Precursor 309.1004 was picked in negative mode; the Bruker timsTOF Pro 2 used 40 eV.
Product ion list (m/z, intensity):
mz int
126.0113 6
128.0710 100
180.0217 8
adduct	[M-H]-
formula	C15H19ClN2O3
smiles	CC1(C(=O)O)CCCN1CCC(=O)Nc1ccc(Cl)cc1
